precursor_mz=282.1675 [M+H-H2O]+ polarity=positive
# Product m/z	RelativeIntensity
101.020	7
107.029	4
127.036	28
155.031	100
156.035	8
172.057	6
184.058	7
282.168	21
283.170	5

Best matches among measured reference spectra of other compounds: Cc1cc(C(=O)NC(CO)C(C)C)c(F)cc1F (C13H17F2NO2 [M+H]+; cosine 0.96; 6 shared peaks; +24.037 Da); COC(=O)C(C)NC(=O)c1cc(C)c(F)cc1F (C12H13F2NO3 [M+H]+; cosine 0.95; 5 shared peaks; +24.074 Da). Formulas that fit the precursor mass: C13H24F3NO3 (-0.1 ppm), C11H21N7O3 (+0.7 ppm), C8H22FN7O4 (-3.1 ppm), C16H23F2NO2 (+3.7 ppm), C10H26ClN5O3 (-5.4 ppm); 17 CHNOPSFCl formulas within 10 ppm. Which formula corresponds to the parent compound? C16H23F2NO2. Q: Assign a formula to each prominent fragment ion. 184.058 C9H8F2NO+; 172.057 C8H8F2NO+; 155.031 C8H5F2O+; 127.036 C7H5F2+; 107.029 C7H4F+. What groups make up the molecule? amide; alcohol; benzene ring; aryl fluoride. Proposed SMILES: CCC(CC)(CCO)CNC(=O)c1cc(C)c(F)cc1F. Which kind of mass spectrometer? Bruker timsTOF Pro 2. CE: stepped 20/40/60 eV. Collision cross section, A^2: 162.4.
